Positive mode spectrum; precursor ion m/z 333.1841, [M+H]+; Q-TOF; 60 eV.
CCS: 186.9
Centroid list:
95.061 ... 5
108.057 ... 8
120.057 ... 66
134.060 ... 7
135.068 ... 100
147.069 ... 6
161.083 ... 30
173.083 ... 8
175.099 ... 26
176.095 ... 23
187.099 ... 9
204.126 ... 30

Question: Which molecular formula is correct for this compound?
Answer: C16H21FN6O
Question: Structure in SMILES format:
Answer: O=C(NC1CCC(F)C1)N1CCC(Nc2ccc3nccn3n2)C1
